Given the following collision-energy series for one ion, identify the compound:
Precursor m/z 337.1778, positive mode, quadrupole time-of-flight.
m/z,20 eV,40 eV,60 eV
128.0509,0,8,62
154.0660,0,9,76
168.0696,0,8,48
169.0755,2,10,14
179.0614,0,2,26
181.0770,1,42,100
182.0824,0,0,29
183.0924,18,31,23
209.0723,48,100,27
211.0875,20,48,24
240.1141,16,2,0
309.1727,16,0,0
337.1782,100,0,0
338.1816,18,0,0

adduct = [M+H]+
fragments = 128.0509 C9H6N+
formula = C18H20N6O
smiles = Cc1c(C(=O)N2CCC(CN)C2)nnn1-c1cccc2ncccc12
